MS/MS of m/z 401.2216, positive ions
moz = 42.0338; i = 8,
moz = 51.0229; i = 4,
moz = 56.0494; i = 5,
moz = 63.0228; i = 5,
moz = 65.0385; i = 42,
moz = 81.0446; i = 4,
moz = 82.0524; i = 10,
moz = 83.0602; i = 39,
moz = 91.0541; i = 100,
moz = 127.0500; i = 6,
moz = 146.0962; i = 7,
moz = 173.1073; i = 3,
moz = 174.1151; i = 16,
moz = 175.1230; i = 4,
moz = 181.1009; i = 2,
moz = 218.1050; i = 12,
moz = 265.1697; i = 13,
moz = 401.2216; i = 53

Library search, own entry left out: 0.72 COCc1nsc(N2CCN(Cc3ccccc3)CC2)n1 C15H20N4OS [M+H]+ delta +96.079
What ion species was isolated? [M+H]+
Formulas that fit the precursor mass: C18H38ClFN2S2 (-1.4 ppm), C18H29F5N2O2 (-1.5 ppm), C26H28N2O2 (-1.9 ppm), C17H37ClN2O4S (-4.8 ppm); 41 CHNOPSFCl formulas within 5 ppm
Molecular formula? C26H28N2O2
double_bond_equivalents: 14
Identify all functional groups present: ester; tertiary amine; benzene ring; piperazine
Output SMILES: O=C(OCc1ccccc1)C1CN(Cc2ccccc2)CCN1Cc1ccccc1
Which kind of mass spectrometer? Orbitrap ID-X, MSn scans merged into one pseudo-MS2
Collision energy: stepped or merged NCE 20/40/45/60
